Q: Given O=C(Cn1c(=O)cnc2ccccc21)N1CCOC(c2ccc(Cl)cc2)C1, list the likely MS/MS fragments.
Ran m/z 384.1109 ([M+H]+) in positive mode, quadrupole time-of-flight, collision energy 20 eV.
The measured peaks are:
BIG PEAKS, > 30 %: 187.051 [C10H7N2O2+]
MID-SIZE PEAKS, 5–30 %: 133.076 [C8H9N2+]	159.057	161.071 [C9H9N2O+]	189.066 [C10H9N2O2+]	198.071	384.111 [C20H19ClN3O3+]
SMALL PEAKS, ≤ 5 %: 131.059 [C8H7N2+]	131.063
